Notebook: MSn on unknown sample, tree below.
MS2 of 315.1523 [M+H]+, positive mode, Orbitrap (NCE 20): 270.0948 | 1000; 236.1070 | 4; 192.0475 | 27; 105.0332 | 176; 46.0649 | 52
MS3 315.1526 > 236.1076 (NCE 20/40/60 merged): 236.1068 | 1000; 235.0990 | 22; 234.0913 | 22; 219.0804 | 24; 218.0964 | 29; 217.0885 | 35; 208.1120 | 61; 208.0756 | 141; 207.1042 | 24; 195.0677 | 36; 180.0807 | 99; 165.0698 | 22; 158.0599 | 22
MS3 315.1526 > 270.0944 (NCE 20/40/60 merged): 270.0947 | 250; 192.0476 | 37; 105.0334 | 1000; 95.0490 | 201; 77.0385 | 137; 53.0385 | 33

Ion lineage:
C18H23N2OS+ -(C2H7N)-> C16H16NOS+
Q: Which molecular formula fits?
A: C18H22N2OS
Q: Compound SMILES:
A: CN(C)Cc1sc2c(c1NC(=O)c1ccccc1)CCCC2
